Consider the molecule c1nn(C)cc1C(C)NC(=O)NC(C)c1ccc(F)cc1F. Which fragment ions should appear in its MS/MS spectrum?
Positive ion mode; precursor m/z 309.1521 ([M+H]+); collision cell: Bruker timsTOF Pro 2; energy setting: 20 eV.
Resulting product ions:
83.060 10
109.076 100
141.051 3
152.082 14
201.084 2
309.153 57
